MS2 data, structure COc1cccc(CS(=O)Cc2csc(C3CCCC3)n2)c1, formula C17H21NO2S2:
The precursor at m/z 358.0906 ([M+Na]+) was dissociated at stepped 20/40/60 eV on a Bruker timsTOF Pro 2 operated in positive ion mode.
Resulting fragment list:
# m/z	int	assignment
189.060	5
192.022	19	C8H9NaO2S+
237.025	100	C9H12NNaOS2+
239.022	9
358.091	89	C17H21NNaO2S2+
